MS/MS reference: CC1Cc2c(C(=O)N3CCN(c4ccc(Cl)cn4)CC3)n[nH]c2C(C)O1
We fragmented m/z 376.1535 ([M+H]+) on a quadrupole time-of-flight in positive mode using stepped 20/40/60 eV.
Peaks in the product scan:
135.056 <552> [C7H7N2O+] 155.038 <225> [C7H8ClN2+] 179.082 <797> [C9H11N2O2+] 198.080 <302> [C9H13ClN3+]
222.125 <98> 376.154 <999> [C18H23ClN5O2+]
Ion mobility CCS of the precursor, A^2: 188.5
